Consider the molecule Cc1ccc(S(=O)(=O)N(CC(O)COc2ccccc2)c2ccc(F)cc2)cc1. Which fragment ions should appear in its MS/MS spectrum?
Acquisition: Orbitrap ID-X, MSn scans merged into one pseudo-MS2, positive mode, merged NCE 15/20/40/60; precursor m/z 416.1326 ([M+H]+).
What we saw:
Abundant [over 30%]	124.055 [C7H7FN+] / 261.116
Less abundant [5 to 30%]	79.021 / 97.045 [C6H6F+]
Low abundance [up to 5%]	96.037 [C6H5F+] / 75.023 [C6H3+]
